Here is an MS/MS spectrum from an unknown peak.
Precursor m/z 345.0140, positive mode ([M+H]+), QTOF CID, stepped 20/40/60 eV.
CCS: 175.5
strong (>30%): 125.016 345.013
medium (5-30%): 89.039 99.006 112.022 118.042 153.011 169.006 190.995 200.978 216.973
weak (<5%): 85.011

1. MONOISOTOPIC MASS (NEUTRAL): 344.0056
2. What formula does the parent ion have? C13H14ClN2O3S2+
3. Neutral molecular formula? C13H13ClN2O3S2
4. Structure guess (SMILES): c1(Cl)cc2c(c(S(=O)(=O)NCCc3cscn3)c1)OCC2
